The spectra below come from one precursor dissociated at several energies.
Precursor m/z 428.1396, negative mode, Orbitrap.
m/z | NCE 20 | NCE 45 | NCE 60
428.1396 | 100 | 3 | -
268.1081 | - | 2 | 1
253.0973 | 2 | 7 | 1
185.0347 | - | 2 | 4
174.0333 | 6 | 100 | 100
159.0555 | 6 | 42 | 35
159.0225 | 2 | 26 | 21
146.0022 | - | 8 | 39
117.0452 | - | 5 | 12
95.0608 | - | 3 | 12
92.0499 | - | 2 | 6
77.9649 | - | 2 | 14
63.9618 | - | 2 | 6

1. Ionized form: [M-H]-
2. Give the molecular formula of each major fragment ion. 95.0608 C5H7N2-, 77.9649 NO2S-
3. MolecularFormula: C20H23N5O4S
4. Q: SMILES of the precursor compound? CCn1cnc(S(=O)(=O)N2CCC(C(=O)Nc3cccc(-c4ccno4)c3)CC2)c1
5. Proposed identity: 1-[(1-ETHYL-1H-IMIDAZOL-4-YL)SULFONYL]-N-[3-(1,2-OXAZOL-5-YL)PHENYL]PIPERIDINE-4-CARBOXAMIDE
